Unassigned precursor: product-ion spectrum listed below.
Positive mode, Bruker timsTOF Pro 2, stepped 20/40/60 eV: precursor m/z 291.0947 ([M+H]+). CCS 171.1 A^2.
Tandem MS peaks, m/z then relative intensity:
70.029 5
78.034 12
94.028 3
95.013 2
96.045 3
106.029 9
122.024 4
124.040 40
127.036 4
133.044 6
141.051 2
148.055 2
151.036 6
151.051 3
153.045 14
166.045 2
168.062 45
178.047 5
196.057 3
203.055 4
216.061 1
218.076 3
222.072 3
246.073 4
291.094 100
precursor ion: C15H13F2N2O2+
formula: C15H12F2N2O2
smiles: O=C(c1ccc(O)nc1)N1CCc2c(F)ccc(F)c2C1
